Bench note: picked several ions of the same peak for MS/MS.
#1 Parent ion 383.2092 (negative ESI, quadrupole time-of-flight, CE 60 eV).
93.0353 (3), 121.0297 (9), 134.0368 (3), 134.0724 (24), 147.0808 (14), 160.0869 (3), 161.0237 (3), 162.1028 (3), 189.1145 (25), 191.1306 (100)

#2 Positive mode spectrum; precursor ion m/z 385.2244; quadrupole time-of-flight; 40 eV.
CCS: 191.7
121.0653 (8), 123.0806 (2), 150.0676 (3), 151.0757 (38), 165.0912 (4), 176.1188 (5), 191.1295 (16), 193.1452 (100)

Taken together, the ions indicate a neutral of 384.2165 from 383.2092 as [M-H]-, 384.2171 from 385.2244 as [M+H]+.
Question: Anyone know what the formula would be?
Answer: C21H28N4O3
Question: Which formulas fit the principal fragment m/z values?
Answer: from the [M-H]- precursor, 191.1306 C10H15N4-; 189.1145 C10H13N4-; 147.0808 C10H11O-; 134.0724 C7H8N3-; 121.0297 C7H5O2-
Question: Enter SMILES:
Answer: COc1ccc(OC)c(CCC(=O)N2CCC(c3n[nH]c(C4CC4)n3)CC2)c1
